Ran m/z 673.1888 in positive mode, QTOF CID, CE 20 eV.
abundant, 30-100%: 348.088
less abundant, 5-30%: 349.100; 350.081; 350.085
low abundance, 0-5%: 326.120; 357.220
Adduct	[2M+Na]+
Neutral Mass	325.0984
Formula	C15H19NO5S
Fragments	348.088 C15H19NNaO5S+
